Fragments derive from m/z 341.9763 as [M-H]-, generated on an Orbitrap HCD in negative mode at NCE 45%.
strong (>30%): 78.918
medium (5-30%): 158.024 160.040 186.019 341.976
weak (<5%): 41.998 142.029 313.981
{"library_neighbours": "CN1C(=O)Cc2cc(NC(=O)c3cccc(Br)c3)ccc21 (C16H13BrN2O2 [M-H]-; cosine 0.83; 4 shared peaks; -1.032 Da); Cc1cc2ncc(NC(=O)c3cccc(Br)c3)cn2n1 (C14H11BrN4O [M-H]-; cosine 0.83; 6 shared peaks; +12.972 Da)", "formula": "C16H10BrNO3", "fragments": "313.981 C15H9BrNO2-; 186.019 C10H4NO3-; 160.040 C9H6NO2-; 158.024 C9H4NO2-; 78.918 Br-", "diagnostic_ions": "78.918 = bromide, 41.998 = cyanate", "smiles": "O=C(Nc1ccc2oc(=O)ccc2c1)c1cccc(Br)c1", "name": "3-bromo-N-(2-oxo-2H-chromen-6-yl)benzamide"}
